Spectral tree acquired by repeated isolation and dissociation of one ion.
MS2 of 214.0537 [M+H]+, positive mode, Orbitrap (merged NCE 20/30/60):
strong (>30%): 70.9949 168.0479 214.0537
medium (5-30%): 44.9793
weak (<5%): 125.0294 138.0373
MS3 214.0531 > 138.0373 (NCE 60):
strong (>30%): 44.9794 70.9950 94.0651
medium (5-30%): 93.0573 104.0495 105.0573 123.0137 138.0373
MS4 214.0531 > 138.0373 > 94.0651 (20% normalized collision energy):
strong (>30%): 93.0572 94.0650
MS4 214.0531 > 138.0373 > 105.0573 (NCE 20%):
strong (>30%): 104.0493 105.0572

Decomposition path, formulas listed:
C9H12NO3S+ -(C2H4O3)-> C7H8NS+ -(CS)-> C6H8N+
C9H12NO3S+ -(C2H4O3)-> C7H8NS+ -(HS)-> C7H7N+
- Give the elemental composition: C9H11NO3S
- Compound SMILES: O=C(O)Cc1csc(C2CCOC2)n1
